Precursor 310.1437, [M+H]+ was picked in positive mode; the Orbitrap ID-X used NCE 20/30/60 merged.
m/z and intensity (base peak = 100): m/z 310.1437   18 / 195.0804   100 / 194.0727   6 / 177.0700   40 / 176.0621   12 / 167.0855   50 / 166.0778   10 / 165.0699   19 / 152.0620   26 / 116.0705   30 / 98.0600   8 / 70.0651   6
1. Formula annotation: C19H19NO3
2. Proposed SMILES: O=C(O)C1CCN(C(=O)C2CC2c2ccc3ccccc3c2)C1
